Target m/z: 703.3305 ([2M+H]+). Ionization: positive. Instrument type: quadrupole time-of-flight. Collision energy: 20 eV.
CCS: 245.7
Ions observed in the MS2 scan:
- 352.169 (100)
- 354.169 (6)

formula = C17H25N3O3S
precursor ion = C34H51N6O6S2+
